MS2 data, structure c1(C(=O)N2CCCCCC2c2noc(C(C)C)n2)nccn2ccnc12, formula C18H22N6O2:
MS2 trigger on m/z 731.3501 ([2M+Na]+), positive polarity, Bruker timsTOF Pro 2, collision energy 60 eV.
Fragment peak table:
above 30% of base peak: 243.124 377.171
below 5%: 120.056 146.036 210.038
